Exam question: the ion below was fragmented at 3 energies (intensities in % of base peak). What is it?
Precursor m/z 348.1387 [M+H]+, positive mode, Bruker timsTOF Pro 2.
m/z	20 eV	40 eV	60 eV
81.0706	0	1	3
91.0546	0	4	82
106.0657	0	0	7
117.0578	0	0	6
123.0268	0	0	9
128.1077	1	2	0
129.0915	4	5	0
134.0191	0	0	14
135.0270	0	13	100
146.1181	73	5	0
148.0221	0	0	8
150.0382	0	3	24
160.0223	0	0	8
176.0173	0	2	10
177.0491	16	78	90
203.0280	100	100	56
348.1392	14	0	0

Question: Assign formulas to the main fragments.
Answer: 203.0280 C10H7N2OS+; 177.0491 C9H9N2S+; 146.1181 C7H16NO2+; 91.0546 C7H7+
Question: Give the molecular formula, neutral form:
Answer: C17H21N3O3S
Question: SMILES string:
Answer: O=C(NCC1(CO)CCOCC1)Nc1nc(-c2ccccc2)cs1
Question: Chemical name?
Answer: 1-{[4-(hydroxymethyl)oxan-4-yl]methyl}-3-(4-phenyl-1,3-thiazol-2-yl)urea
